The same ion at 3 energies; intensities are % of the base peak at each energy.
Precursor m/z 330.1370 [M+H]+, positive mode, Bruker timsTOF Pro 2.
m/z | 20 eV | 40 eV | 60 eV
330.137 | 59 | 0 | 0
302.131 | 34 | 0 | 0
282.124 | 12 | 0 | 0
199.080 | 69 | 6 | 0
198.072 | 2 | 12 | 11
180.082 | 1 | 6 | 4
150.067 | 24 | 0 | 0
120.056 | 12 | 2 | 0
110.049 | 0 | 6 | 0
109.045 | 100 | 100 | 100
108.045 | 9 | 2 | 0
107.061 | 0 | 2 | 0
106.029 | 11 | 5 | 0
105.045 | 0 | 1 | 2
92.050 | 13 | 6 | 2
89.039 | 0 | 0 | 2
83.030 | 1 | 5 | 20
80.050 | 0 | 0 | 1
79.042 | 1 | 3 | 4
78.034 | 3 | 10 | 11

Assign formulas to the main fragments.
109.045 C7H6F+
Formula:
C16H16FN5O2
Tentative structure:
C(OCc1ccccc1F)C(O)Cn1nnnc1-c1ccccn1
